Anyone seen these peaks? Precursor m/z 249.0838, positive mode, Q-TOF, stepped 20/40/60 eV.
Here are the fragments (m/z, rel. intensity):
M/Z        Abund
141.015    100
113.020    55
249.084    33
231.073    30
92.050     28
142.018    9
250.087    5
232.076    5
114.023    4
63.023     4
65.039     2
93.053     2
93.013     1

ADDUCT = [M+H]+
NEUTRAL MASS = 248.0761
PRECURSOR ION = C13H11F2N2O+
FRAGMENTS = 231.073 C13H9F2N2+; 141.015 C7H3F2O+; 113.020 C6H3F2+
NEUTRAL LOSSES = H2O (water) to 231.073
FORMULA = C13H10F2N2O
RDBE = 9
GROUPS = amide, benzene ring, pyridine, aryl fluoride
SMILES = O=C(NCc1ccccn1)c1ccc(F)cc1F
